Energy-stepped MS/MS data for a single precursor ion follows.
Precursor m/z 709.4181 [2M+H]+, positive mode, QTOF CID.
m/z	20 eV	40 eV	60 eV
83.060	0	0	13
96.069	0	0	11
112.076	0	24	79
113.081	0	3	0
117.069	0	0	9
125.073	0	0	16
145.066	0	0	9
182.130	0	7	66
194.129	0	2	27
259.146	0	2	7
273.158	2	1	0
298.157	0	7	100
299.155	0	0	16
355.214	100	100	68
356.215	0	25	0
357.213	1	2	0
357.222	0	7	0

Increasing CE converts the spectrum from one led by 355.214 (C20H27N4O2+) to one led by 298.157 (C17H20N3O2+).
Can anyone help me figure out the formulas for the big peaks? 355.214 C20H27N4O2+, 298.157 C17H20N3O2+, 194.129 C10H16N3O+, 182.130 C9H16N3O+, 125.073 C6H9N2O+, 112.076 C6H10NO+, 96.069 C5H8N2+, 83.060 C4H7N2+
Determine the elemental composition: C20H26N4O2
Suggested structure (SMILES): CN1CCOC(CNC(=O)C2(c3ccccc3)CC2)C1c1cncn1C
